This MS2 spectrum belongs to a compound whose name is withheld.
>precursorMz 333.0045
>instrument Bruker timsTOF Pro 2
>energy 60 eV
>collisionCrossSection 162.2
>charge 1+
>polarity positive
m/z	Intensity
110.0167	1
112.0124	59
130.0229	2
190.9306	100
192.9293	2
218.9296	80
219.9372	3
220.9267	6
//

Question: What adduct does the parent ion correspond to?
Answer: [M+H]+
Question: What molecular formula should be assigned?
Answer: C12H11BrF2N2O2
Question: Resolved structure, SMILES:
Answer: CC1(C(N)=O)CN(C(=O)c2cc(F)cc(Br)c2F)C1
